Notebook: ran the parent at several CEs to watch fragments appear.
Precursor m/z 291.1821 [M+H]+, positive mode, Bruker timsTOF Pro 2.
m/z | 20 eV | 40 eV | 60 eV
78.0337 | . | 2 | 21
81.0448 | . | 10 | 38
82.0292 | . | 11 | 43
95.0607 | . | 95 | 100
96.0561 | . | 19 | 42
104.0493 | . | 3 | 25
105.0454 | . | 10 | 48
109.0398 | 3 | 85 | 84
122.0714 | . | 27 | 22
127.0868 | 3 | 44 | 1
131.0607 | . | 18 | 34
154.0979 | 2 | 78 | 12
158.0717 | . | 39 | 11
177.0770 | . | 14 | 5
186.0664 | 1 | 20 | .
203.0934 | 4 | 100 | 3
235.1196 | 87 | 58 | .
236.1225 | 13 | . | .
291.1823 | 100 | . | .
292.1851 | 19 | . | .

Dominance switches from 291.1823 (C15H23N4O2+) to 95.0607 (C5H7N2+) across the collision energy range.
- MolecularFormula: C15H22N4O2
- Putative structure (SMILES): COCCn1cc(C2C(C#N)CC(=O)N2C(C)(C)C)cn1
